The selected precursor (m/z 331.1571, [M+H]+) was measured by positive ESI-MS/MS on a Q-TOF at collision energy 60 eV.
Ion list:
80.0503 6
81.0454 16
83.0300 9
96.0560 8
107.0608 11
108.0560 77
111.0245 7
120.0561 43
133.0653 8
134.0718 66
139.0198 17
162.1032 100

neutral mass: 330.1492
formula: C17H19FN4O2
smiles: CN(C(=O)c1cc(F)ccc1O)C1CCCN(c2cccnn2)C1
